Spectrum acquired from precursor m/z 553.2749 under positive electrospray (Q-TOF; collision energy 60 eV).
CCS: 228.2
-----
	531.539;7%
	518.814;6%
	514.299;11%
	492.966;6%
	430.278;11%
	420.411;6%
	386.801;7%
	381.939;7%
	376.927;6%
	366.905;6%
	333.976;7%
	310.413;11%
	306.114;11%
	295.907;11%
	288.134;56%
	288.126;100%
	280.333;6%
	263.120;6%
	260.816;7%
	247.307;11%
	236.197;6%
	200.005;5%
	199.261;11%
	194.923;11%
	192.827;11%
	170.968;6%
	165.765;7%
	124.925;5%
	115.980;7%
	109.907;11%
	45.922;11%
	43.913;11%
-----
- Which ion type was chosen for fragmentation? [2M+Na]+
- State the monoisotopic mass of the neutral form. 265.1426
- What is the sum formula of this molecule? C13H19N3O3
